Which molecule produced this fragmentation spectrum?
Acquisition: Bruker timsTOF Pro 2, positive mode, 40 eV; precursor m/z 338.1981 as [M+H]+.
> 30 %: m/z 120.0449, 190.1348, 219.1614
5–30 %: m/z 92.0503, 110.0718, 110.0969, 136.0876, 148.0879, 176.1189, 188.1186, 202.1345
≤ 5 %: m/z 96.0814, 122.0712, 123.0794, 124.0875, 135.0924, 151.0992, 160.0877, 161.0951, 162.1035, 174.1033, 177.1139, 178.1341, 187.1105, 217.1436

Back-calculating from [M+H]+, 338.1981 - 1.0073 yields a neutral mass of 337.1908 Da.
10 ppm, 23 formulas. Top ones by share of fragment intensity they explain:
C19H23N5O +1.7 ppm, 100%
C16H24FN5O2 -1.7 ppm, 100%
C17H28N3O2P -3.2 ppm, 100%
C18H27NO5 +5.6 ppm, 100%
Same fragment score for C19H23N5O and C18H27NO5; reported formula C19H23N5O (error +1.7 ppm, RDBE 11).
Subformula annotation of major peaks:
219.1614 C12H19N4+, loss of C7H5NO
190.1348 C11H16N3+, loss of C8H8N2O
188.1186 C11H14N3+, loss of C8H10N2O
148.0879 C8H10N3+, loss of C11H14N2O
136.0876 C7H10N3+, loss of C12H14N2O
120.0449 C7H6NO+, loss of C12H18N4
110.0718 C5H8N3+, loss of C14H16N2O
Fragments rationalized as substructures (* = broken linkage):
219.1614 *N1CC(c2nc(C3CC3)n[nH]2)C(C2CC2)C1
136.0876 *CC(*)c1nc(C2CC2)n[nH]1
120.0449 *C(=O)Cc1ccncc1
110.0718 *c1nc(C2CC2)n[nH]1
Formula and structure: C19H23N5O; O=C(Cc1ccncc1)N1CC(c2nc(C3CC3)n[nH]2)C(C2CC2)C1
